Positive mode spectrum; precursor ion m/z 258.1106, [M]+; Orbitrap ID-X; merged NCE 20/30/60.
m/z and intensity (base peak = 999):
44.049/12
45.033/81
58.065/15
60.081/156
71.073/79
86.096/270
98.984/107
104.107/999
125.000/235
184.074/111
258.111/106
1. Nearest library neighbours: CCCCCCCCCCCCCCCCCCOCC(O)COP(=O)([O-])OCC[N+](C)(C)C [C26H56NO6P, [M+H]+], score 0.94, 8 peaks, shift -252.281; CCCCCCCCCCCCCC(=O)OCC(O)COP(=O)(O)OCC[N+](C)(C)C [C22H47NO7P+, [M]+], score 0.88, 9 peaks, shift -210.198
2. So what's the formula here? C8H21NO6P+
3. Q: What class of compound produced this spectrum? Glycerophosphocholines
4. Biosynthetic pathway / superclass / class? Fatty acids / Glycerophospholipids
5. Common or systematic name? Choline Alfoscerate
6. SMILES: C[N+](C)(C)CCOP(=O)(O)OCC(O)CO
7. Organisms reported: Homo sapiens, Caenorhabditis elegans
